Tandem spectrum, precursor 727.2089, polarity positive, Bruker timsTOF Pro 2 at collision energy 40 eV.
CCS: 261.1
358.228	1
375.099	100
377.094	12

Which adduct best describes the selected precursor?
[2M+Na]+
MONOISOTOPIC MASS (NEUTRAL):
352.1093
What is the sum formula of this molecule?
C16H20N2O5S
Molecular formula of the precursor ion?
C32H40N4NaO10S2+
